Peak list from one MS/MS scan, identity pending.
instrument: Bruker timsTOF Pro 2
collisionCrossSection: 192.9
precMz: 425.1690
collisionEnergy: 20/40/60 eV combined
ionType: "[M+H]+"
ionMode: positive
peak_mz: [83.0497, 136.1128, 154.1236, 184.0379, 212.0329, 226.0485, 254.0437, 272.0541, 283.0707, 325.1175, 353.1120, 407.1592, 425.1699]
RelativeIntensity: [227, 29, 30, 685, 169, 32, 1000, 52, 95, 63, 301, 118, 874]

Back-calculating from [M+H]+, 425.1690 - 1.0073 yields a neutral mass of 424.1617 Da.
Only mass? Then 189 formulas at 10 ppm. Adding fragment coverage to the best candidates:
C17H29ClN2O8 +1.1 ppm, 100%
C16H29N2O9P +1.5 ppm, 100%
C17H25N6O5P -1.6 ppm, 100%
C21H23F3N2O4 +1.7 ppm, 100%
Spectrum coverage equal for C21H23F3N2O4 and C17H29ClN2O8. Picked C21H23F3N2O4, +1.7 ppm, RDBE 10.
So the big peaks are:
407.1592 C21H22F3N2O3+, loss of water (H2O)
353.1120 C17H16F3N2O3+, loss of C4H8O
325.1175 C18H17N2O4+, loss of C3H7F3
226.0485 C11H7F3NO+, loss of C10H17NO3
212.0329 C10H5F3NO+, loss of C11H19NO3
184.0379 C9H5F3N+, loss of C12H19NO4
83.0497 C5H7O+, loss of C16H17F3N2O3
Fragment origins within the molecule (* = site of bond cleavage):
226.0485 *c1nc(-c2cccc(C(F)(F)F)c2)oc1C
212.0329 *c1nc(-c2cccc(C(F)(F)F)c2)oc1*
83.0497 *CC1(*)CCOC1
This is 7,7-dimethyl-9-{5-methyl-2-[3-(trifluoromethyl)phenyl]-1,3-oxazole-4-carbonyl}-2,6-dioxa-9-azaspiro[4.5]decane (C21H23F3N2O4): Cc1oc(-c2cccc(C(F)(F)F)c2)nc1C(=O)N1CC(C)(C)OC2(CCOC2)C1
